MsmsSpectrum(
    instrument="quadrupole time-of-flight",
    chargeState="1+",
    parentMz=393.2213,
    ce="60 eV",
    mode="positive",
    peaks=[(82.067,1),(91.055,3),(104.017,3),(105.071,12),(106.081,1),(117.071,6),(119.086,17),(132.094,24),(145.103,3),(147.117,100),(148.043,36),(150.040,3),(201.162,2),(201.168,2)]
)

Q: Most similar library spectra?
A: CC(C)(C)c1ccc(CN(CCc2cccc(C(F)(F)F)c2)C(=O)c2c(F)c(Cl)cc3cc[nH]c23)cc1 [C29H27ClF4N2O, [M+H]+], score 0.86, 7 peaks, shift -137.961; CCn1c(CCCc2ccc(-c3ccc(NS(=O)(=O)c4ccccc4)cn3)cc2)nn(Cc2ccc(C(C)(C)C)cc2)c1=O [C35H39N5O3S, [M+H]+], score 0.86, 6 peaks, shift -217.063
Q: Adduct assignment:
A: [M+H]+
Q: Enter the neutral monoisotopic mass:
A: 392.2134
Q: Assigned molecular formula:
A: C21H32N2O3S
Q: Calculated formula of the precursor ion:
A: C21H33N2O3S+
Q: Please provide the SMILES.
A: C(C(=O)NC1(c2ccc(C(C)(C)C)cc2)CCCC1)N1CCS(=O)(=O)CC1
